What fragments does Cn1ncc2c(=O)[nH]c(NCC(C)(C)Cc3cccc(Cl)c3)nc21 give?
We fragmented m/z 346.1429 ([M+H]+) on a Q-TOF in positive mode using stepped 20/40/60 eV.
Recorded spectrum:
HIGH (above 30% of base peak) | 166.0729; 346.1447
MID (5-30%) | 123.0669; 124.0512; 125.0159; 149.0466; 165.0650
LOW (below 5%) | 94.0409; 96.0565; 103.0550; 121.0516; 122.0593; 139.0316; 148.0625; 164.0574
CCS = 180.3
